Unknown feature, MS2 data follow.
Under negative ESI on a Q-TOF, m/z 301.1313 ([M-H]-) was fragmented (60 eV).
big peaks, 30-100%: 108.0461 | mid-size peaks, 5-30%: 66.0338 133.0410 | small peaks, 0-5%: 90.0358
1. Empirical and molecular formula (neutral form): C15H18N4O3
2. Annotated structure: Cc1nc(O)ccc1C(=O)NC1CCOC1c1cnn(C)c1
